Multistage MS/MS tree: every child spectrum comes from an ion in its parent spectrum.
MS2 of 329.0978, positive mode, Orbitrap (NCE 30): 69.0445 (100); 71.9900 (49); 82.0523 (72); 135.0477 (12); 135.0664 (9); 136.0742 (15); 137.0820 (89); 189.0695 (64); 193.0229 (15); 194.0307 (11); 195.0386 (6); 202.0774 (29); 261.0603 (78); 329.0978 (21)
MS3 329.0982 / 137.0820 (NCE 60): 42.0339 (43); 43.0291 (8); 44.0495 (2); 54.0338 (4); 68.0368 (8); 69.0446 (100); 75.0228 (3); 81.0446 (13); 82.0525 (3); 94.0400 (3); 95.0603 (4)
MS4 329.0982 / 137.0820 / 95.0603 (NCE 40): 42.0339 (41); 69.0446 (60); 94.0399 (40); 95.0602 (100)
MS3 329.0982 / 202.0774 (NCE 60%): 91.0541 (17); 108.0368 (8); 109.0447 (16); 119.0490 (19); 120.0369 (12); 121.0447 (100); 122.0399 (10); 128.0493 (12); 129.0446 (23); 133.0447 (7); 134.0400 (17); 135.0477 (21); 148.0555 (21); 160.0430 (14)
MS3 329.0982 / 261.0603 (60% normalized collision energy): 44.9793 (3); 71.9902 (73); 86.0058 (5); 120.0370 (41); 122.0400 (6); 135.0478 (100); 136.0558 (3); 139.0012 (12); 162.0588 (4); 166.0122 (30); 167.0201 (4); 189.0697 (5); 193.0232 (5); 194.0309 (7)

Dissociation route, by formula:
C15H14FN6S+, minus C3H4N2 gives C12H10FN4S+
{"adduct": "[M+H]+", "formula": "C15H13FN6S", "smiles": "Fc1ccc(-c2cn3nc(NCCn4ccnc4)sc3n2)cc1"}
